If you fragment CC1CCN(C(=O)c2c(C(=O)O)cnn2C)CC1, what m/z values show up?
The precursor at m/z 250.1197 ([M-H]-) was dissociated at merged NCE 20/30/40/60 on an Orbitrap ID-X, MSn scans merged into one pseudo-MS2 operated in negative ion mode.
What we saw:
<p m="54.0346" h="403"/> [C3H4N-]
<p m="67.0299" h="29"/> [C3H3N2-]
<p m="78.0349" h="25"/> [C5H4N-]
<p m="81.0456" h="396"/> [C4H5N2-]
<p m="108.0456" h="794"/> [C6H6NO-]
<p m="122.0612" h="41"/>
<p m="124.0767" h="999"/> [C7H10NO-]
<p m="125.0356" h="20"/> [C5H5N2O2-]
<p m="206.1300" h="606"/> [C11H16N3O-]
<p m="250.1202" h="132"/> [C12H16N3O3-]
